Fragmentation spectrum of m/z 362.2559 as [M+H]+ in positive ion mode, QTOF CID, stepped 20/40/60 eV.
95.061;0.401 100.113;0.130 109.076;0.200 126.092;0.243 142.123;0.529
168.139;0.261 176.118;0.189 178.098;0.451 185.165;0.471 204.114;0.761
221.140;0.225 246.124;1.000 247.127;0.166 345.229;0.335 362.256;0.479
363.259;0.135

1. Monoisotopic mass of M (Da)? 361.2478
2. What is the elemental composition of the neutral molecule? C19H31N5O2
3. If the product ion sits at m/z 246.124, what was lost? C6H16N2
4. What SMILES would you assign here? CC(CC(=O)N1CCCCCC1)NC1CCC(=O)NC1c1cnn(C)c1
5. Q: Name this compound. (5R,6S)-5-{[4-(azepan-1-yl)-4-oxobutan-2-yl]amino}-6-(1-methyl-1H-pyrazol-4-yl)piperidin-2-one
